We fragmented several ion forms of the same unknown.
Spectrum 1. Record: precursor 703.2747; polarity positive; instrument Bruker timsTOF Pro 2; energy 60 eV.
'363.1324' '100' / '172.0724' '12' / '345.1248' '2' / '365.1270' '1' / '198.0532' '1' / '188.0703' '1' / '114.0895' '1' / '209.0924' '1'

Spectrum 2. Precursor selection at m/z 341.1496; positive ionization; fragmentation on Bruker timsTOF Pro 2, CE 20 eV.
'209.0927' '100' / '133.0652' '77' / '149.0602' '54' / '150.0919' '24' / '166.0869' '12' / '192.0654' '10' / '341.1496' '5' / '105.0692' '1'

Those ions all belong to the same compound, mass 340.1427 from 703.2747 as [2M+Na]+, 340.1423 from 341.1496 as [M+H]+.
{"formula": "C19H20N2O4", "fragments": "from the [2M+Na]+ precursor, 363.1324 C19H20N2NaO4+", "smiles": "O=C(NCCc1ccc2c(c1)OCO2)NC1c2ccccc2CC1O"}
